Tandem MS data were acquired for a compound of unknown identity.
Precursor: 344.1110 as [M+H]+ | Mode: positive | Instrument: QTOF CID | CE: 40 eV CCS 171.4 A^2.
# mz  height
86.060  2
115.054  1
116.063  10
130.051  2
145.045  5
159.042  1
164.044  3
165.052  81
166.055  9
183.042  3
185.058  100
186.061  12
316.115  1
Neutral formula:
C16H16F3NO4
Resolved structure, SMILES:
O=C(O)C1CN(C(=O)C2(c3cccc(C(F)(F)F)c3)CC2)CCO1
